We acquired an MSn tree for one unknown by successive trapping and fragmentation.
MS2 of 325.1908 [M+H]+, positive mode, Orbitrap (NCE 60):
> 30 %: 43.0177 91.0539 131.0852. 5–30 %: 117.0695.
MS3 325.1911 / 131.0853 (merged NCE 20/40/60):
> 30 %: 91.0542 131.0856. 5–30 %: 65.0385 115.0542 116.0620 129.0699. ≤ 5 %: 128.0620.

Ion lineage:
C20H25N2O2+, minus C10H14N2O2 gives C10H11+
Molecular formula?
C20H24N2O2
Annotation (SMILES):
CC(O)c1ccc(CNC(=O)N2CCC(c3ccccc3)C2)cc1
